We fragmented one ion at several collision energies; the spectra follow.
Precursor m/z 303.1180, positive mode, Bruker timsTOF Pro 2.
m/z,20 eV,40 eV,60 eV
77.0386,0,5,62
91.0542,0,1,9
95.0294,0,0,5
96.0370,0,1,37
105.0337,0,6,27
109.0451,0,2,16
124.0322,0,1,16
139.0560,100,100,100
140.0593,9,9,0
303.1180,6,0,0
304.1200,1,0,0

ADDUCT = [M+H]+
FRAGMENTS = 139.0560 C8H8FO+, 124.0322 C7H5FO+, 109.0451 C7H6F+, 105.0337 C7H5O+, 96.0370 C6H5F+, 77.0386 C6H5+
FORMULA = C13H19FN2O3S
SMILES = CNS(=O)(=O)C1CCN(Cc2ccc(OC)c(F)c2)C1
